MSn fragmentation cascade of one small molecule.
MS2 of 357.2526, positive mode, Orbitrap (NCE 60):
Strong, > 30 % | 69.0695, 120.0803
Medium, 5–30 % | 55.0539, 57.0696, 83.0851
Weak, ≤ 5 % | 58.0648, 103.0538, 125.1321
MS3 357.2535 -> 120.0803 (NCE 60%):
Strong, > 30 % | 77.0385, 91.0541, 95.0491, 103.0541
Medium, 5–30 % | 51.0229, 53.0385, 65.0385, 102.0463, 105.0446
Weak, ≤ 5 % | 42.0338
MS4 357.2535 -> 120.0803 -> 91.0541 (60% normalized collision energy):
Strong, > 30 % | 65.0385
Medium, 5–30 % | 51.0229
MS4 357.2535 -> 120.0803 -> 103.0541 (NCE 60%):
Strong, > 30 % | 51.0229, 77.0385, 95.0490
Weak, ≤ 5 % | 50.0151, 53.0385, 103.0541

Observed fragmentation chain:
C22H33N2O2+ -(C14H23NO2)-> C8H10N+ -(CH3N)-> C7H7+
C22H33N2O2+ -(C14H23NO2)-> C8H10N+ -(H3N)-> C8H7+
Which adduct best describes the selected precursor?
[M+H]+
Which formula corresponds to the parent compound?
C22H32N2O2
In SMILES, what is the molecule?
CC(C)C1CCC(C(=O)NC(Cc2ccccc2)C(=O)NC2CC2)CC1
